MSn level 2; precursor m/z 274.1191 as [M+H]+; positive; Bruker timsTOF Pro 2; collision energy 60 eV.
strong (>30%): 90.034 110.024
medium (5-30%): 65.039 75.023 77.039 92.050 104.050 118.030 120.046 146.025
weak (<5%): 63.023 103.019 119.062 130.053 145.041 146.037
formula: C14H15N3O3
smiles: CCNC(=O)c1cccc(NC(=O)c2cc(C)on2)c1
